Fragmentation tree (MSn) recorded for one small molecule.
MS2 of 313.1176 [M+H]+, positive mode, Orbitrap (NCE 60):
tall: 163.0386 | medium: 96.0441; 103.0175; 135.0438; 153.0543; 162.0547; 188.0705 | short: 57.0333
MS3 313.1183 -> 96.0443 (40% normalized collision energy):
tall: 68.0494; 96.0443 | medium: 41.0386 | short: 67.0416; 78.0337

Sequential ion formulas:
C17H17N2O4+ -(C12H11NO3)-> C5H6NO+
Formula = C17H16N2O4
Smiles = COC(=O)c1ccc(C(=O)N2CC(Oc3cccnc3)C2)cc1
Name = methyl 4-[3-(pyridin-3-yloxy)azetidine-1-carbonyl]benzoate
